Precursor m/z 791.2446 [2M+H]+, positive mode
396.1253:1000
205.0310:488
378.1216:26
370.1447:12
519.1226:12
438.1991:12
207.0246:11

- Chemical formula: C22H21NO4S
- Degrees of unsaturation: 13
- MS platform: Bruker timsTOF Pro 2
- CE: 20/40/60 eV combined
- CCS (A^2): 272.3
